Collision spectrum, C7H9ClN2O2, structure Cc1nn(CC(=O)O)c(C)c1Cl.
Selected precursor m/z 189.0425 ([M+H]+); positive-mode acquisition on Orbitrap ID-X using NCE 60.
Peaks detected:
41.0384 (12) 42.0337 (66) 48.9837 (92) 53.0383 (22) 54.0336 (6) 60.9837 (10) 66.0335 (17) 67.0413 (8) 74.9992 (44) 77.0382 (18) 79.0538 (21) 80.0491 (66)[C5H6N+] 81.0569 (70) 95.0488 (37) 102.0101 (58) 105.0443 (7)[C6H5N2+] 107.0600 (12)[C6H7N2+] 108.0678 (12)[C6H8N2+] 116.0258 (37) 143.0367 (100)[C6H8ClN2+].
